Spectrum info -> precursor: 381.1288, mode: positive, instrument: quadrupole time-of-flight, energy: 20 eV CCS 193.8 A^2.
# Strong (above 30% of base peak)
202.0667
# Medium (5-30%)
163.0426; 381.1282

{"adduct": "[M+H]+", "candidate_formulas": "C18H21FN2O4S (+2.4 ppm), C20H19F3O4 (-5.3 ppm), C22H13FN6 (+7.8 ppm), C12H26FO10P (-8.5 ppm), C13H26ClFO9 (-9.0 ppm); 144 CHNOPSFCl formulas within 10 ppm", "formula": "C18H21FN2O4S", "fragments": "202.0667 C12H9FNO+, 163.0426 C6H11O3S+", "smiles": "O=S(=O)(CCC1CCCO1)NCc1ccc(Oc2cccc(F)c2)nc1", "name": "N-{[6-(3-fluorophenoxy)pyridin-3-yl]methyl}-2-(oxolan-2-yl)ethane-1-sulfonamide"}
